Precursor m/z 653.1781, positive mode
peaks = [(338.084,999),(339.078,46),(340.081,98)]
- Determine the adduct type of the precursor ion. [2M+Na]+
- Proposed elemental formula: C14H18FNO4S
- Structural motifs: amide, sulfone, alcohol, benzene ring, aryl fluoride
- Canonical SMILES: CC(C(=O)N(C)C1CC(O)C1)S(=O)(=O)c1ccc(F)cc1
- What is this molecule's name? 2-(4-fluorobenzenesulfonyl)-N-(3-hydroxycyclobutyl)-N-methylpropanamide
- Instrument: Bruker timsTOF Pro 2
- Energy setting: 40 eV
- CCS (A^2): 249.1
